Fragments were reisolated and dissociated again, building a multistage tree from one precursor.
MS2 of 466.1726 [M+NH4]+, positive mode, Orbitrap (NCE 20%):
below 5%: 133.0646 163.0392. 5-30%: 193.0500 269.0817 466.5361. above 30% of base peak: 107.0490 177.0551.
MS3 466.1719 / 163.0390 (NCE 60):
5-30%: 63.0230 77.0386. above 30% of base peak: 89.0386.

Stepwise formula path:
C22H28NO10+, minus C13H21NO7 gives C9H7O3+
FORMULA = C22H24O10
NAME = populoside
SMILES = O=C(C=Cc1ccc(O)c(O)c1)OCc1ccccc1OC1OC(CO)C(O)C(O)C1O
MAIN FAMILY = Salicaceae
